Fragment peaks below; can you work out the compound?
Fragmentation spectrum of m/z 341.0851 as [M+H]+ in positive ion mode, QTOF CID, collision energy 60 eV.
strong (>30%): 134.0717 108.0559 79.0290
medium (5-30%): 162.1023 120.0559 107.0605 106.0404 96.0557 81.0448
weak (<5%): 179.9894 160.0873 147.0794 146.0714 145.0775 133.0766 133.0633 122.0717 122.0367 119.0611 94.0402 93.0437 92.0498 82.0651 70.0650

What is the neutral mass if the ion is [M+H]+? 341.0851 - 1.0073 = 340.0778 Da.
106 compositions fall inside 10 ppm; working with C12H16N6O2S2 (+0.6 ppm; RDBE 8).
Explained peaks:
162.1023 C9H12N3+, loss of C3H5N3O2S2
134.0717 C7H8N3+, loss of C5H9N3O2S2
120.0559 C6H6N3+, loss of C6H11N3O2S2
108.0559 C5H6N3+, loss of C7H11N3O2S2
106.0404 C5H4N3+, loss of C7H13N3O2S2
81.0448 C4H5N2+, loss of C8H12N4O2S2
79.0290 C4H3N2+, loss of C8H14N4O2S2
Cleavage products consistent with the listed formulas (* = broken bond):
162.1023 *C1CCN(c2ncccn2)CC1
81.0448 *c1ncccn1
79.0290 *c1ncccn1
Note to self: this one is NS(=O)(=O)c1cnc(NC2CCN(c3ncccn3)CC2)s1, C12H16N6O2S2.
